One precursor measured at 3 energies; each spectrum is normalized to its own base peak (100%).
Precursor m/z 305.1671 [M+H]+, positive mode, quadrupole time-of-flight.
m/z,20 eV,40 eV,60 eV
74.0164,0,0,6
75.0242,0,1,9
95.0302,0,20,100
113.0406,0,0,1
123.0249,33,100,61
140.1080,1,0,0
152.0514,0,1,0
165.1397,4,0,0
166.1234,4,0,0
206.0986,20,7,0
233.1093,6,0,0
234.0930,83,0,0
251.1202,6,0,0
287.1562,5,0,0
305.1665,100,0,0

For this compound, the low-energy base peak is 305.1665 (C17H22FN2O2+) and the high-energy base peak is 95.0302 (C6H4F+).
Fragments	234.0930 C13H13FNO2+, 206.0986 C12H13FNO+, 123.0249 C7H4FO+, 95.0302 C6H4F+
Formula	C17H21FN2O2
Smiles	O=C(NCC1CC1)C1CCCN(C(=O)c2cccc(F)c2)C1
